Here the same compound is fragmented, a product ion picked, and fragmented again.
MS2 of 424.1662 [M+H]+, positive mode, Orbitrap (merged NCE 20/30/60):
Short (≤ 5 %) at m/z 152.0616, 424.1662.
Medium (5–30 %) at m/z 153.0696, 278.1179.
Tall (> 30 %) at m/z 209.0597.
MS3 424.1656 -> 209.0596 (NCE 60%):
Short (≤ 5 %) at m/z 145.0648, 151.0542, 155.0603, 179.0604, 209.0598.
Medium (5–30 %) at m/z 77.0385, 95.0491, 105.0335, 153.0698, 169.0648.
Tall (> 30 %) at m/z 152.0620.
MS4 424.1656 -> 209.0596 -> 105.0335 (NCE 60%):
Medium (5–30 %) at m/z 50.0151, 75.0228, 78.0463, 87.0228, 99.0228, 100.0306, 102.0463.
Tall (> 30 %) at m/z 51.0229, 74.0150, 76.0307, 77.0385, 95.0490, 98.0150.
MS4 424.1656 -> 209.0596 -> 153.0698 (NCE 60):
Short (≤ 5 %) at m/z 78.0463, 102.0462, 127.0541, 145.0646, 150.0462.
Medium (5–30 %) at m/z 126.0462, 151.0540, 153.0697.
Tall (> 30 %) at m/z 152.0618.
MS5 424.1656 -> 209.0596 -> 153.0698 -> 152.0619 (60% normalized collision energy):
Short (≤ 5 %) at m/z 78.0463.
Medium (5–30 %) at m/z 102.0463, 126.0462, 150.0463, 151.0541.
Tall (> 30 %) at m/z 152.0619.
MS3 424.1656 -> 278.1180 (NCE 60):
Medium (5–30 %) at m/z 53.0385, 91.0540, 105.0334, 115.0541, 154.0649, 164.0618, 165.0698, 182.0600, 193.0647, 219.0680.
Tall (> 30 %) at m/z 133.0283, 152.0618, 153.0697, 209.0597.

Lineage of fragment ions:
C26H22N3O3+ -(C12H13N3O)-> C14H9O2+ -(C7H4O)-> C7H5O+
C26H22N3O3+ -(C12H13N3O)-> C14H9O2+ -(C2O2)-> C12H9+ -(H)-> C12H8+
C26H22N3O3+ -(C8H6N2O)-> C18H16NO2+
formula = C26H21N3O3
smiles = O=C(c1ccccc1)c1ccccc1C(=O)N1CCC(Oc2cnc3ccccc3n2)C1
